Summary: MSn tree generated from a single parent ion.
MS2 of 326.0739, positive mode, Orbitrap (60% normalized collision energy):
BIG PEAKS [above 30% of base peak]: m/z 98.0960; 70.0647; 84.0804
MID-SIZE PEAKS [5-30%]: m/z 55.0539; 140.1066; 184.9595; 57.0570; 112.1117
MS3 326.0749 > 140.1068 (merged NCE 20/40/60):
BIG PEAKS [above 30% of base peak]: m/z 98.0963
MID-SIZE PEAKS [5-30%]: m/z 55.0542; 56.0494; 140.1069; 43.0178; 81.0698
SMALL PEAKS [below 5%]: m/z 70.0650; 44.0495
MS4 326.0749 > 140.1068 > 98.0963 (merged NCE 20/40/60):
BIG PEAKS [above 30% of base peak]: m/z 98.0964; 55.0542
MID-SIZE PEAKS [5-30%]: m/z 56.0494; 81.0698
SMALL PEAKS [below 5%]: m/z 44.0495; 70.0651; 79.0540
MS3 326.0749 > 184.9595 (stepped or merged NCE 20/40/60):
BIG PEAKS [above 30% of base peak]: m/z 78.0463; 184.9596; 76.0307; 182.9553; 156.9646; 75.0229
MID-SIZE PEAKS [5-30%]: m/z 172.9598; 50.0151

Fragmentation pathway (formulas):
C15H21BrNO2+ -(C7H7BrO)-> C8H14NO+ -(C2H2O)-> C6H12N+
C15H21BrNO2+ -(C8H15NO)-> C7H6BrO+
Q: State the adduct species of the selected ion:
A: [M+H]+
Q: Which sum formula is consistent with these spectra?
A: C15H20BrNO2
Q: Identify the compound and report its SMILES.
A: CC1CCCC(C)N1C(=O)COc1ccc(Br)cc1
